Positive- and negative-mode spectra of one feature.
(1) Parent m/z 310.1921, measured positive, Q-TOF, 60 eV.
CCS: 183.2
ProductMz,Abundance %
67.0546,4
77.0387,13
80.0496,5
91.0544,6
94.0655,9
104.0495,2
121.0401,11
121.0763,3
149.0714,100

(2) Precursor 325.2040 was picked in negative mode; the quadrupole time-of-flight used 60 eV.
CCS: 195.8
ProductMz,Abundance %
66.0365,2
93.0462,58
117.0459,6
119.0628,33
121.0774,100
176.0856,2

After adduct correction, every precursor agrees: 326.2114 from 310.1921 as [M+H-NH3]+; 326.2113 from 325.2040 as [M-H]-.
Formula: C19H26N4O. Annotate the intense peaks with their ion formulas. from the [M+H-NH3]+ precursor, 149.0714 C8H9N2O+; 121.0401 C6H5N2O+; 91.0544 C7H7+; 77.0387 C6H5+. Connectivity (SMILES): C1CCCc2[nH]nc(C(=O)NCC(N)c3ccc(C(C)C)cc3)c21.
